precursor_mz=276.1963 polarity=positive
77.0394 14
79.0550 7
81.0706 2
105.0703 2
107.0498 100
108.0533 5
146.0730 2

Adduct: [M+H]+
Neutral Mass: 275.1885
Formula: C17H25NO2
Fragments: 107.0498 C7H7O+, 79.0550 C6H7+, 77.0394 C6H5+
Diagnostic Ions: 77.0394 = phenyl
Groups: phenol, alcohol, tertiary amine, benzene ring
Smiles: Oc1cccc(CN(CC2CC2)CC(O)C2CCC2)c1
Instrument: Bruker timsTOF Pro 2
Collision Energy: 40 eV
Ccs: 169.0
